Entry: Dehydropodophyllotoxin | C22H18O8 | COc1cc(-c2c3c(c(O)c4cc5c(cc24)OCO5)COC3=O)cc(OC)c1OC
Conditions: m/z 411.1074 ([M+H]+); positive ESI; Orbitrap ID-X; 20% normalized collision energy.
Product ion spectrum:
S [> 30 %]: 411.1071 | M [5–30 %]: 393.0969, 396.0840 | W [≤ 5 %]: 362.0783, 367.1169
